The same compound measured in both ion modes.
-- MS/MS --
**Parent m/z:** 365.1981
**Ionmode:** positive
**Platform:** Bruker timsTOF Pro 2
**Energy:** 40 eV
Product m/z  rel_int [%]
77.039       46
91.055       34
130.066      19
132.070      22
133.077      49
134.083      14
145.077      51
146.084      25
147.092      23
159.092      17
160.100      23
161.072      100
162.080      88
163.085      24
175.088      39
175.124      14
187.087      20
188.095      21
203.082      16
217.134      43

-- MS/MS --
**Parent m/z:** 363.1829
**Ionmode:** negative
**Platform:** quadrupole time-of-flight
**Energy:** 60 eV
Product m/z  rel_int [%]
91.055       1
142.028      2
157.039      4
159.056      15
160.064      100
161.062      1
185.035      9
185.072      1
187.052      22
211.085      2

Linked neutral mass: 364.1908 from 365.1981 as [M+H]+, 364.1902 from 363.1829 as [M-H]-
Formula	C21H24N4O2
Fragments	from the [M-H]- precursor, 187.052 C10H7N2O2-, 185.035 C10H5N2O2-, 160.064 C9H8N2O-, 159.056 C9H7N2O-, 157.039 C9H5N2O-
Smiles	C#CCCC1(CCC(=O)Nc2ccc3c(c2)CCC(=O)N3CC2CC2)N=N1
